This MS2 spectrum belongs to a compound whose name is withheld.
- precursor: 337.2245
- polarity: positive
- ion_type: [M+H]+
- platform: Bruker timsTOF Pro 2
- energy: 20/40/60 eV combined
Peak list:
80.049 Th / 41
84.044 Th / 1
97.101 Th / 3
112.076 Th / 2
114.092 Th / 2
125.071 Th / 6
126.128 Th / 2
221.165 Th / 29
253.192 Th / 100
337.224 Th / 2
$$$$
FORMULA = C17H28N4O3
GROUPS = amide; methoxy; tertiary amine; pyrrolidine
SMILES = COC1CC(c2nnc(C)o2)N(CC(=O)NCC2CCCCC2)C1
